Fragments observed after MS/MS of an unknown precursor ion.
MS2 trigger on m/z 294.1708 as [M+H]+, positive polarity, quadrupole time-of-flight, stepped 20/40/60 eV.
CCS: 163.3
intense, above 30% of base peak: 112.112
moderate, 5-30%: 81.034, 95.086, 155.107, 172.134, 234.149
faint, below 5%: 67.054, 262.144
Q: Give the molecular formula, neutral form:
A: C16H23NO4
Q: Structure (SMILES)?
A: COC(=O)C1(NC(=O)CCc2ccco2)CCCCCC1
